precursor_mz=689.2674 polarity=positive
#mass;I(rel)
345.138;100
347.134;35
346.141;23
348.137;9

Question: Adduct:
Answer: [2M+H]+
Question: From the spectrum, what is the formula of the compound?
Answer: C19H21ClN2O2
Question: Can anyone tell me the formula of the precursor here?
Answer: C38H43Cl2N4O4+
Question: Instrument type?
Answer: Bruker timsTOF Pro 2
Question: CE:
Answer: 20 eV
Question: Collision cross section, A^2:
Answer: 250.9
